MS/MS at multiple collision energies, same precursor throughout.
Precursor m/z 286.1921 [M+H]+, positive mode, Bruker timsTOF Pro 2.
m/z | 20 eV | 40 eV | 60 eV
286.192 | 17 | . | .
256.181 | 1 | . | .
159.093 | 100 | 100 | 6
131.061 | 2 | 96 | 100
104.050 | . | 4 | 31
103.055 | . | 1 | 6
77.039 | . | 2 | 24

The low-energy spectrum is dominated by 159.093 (C10H11N2+), the high-energy spectrum by 131.061 (C8H7N2+).
Top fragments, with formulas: 159.093 C10H11N2+, 131.061 C8H7N2+, 77.039 C6H5+. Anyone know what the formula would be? C17H23N3O. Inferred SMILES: CCn1nc(CN2CCC3(CCO3)CC2)c2ccccc21.
